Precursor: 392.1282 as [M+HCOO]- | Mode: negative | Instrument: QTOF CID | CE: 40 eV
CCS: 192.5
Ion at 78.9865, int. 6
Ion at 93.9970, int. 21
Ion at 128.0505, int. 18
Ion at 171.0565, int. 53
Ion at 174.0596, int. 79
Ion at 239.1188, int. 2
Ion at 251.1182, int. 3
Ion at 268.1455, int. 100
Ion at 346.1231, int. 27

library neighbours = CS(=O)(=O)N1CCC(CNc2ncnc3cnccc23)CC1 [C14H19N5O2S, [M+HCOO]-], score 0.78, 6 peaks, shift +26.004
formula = C17H21N3O3S
precursor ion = C18H22N3O5S-
fragments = 346.1231 C17H20N3O3S-, 268.1455 C16H18N3O-, 174.0596 C7H12NO2S-, 171.0565 C10H7N2O-, 128.0505 C9H6N-, 93.9970 CH4NO2S-, 78.9865 CH3O2S-
smiles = CS(=O)(=O)N1CCC(CNC(=O)c2ccc3ncccc3c2)CC1
